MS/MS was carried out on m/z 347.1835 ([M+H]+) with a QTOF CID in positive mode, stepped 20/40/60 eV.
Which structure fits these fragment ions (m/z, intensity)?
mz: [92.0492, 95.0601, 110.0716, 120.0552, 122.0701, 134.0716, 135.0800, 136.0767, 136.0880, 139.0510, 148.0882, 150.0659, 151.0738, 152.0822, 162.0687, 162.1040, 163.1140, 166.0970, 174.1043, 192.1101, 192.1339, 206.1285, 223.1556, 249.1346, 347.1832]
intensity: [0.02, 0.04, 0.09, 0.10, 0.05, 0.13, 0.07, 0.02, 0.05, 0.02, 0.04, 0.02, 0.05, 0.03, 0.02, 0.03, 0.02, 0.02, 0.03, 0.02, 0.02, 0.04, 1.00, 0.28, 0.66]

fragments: 249.1346 C12H17N4O2+; 223.1556 C11H19N4O+; 134.0716 C7H8N3+; 120.0552 C6H6N3+; 110.0716 C5H8N3+
formula: C16H22N6O3
name: 5-methoxy-N-{[(2R,4R)-4-methoxy-1-(pyrimidin-4-yl)pyrrolidin-2-yl]methyl}-1-methyl-1H-pyrazole-4-carboxamide
smiles: COc1c(C(=O)NCC2CC(OC)CN2c2ccncn2)cnn1C
